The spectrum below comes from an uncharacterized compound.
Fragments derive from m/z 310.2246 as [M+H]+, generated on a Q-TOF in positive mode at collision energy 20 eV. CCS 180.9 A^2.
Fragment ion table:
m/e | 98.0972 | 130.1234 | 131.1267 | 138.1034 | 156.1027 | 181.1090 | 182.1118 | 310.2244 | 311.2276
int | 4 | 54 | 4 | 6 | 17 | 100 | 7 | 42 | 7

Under [M+H]+, neutral M equals 310.2246 - 1.0073 = 309.2173 Da.
Even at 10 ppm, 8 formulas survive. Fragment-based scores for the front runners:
C12H28FN5O3 -1.0 ppm, 82%
C13H32N3O3P -2.6 ppm, 82%
C15H27N5O2 +2.7 ppm, 91%
Record: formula C15H27N5O2; mass accuracy +2.7 ppm; RDBE 5; chosen by fragment support.
Which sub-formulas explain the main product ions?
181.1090 C8H13N4O+, loss of C7H15NO
156.1027 C8H14NO2+, loss of C7H14N4
138.1034 C7H12N3+, loss of C8H16N2O2
130.1234 C7H16NO+, loss of C8H12N4O
98.0972 C6H12N+, loss of C9H16N4O2
Identity: N-[(5-tert-butyl-1H-1,2,4-triazol-3-yl)methyl]-4-methoxy-3-methylpiperidine-1-carboxamide, C15H27N5O2, structure COC1CCN(C(=O)NCc2n[nH]c(C(C)(C)C)n2)CC1C.
